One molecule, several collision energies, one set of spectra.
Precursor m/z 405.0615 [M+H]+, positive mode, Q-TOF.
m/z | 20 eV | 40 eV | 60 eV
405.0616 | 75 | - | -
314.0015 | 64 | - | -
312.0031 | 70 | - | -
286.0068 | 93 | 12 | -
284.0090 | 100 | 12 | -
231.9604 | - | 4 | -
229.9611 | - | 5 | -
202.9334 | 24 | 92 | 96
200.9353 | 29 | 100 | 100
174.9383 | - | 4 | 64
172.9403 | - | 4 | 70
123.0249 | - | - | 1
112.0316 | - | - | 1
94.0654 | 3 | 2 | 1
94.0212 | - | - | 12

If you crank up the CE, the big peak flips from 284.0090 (C12H12BrFNO+) to 200.9353 (C7H3BrFO+).
Predicted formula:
C19H18BrFN2O2
Resolved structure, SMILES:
O=C(Nc1ccccc1)C1CCN(C(=O)c2cc(F)ccc2Br)CC1
Identify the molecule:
1-(2-bromo-5-fluorobenzoyl)-N-phenylpiperidine-4-carboxamide
